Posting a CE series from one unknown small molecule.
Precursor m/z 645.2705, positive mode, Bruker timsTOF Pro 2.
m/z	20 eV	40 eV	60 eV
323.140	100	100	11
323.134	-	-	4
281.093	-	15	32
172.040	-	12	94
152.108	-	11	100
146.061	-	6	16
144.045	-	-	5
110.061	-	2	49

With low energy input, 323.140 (C19H19N2O3+) is the prominent product ion; with high energy input, 152.108 (C9H14NO+) is.
Q: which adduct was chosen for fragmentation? [2M+H]+
Major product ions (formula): 323.140 C19H19N2O3+, 281.093 C16H13N2O3+, 172.040 C10H6NO2+, 152.108 C9H14NO+, 146.061 C9H8NO+, 110.061 C6H8NO+
Candidate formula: C19H18N2O3
SMILES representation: CCCOc1cccc(NC(=O)c2c[nH]c(=O)c3ccccc23)c1
